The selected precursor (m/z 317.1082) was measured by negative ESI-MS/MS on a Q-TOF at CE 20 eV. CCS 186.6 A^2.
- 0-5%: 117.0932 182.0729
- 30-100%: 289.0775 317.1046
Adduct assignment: [M-H]-. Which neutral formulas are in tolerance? C15H18N4O2S (+1.4 ppm), C12H22ClF3N2S (+3.3 ppm), C10H18F4N4OS (+5.4 ppm); 58 CHNOPSFCl formulas within 10 ppm. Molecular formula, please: C15H18N4O2S. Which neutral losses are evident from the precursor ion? C2H4 (ethylene) to 289.0775. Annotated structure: CS(=O)c1nncn1CC(=O)NC1(c2ccccc2)CCC1.
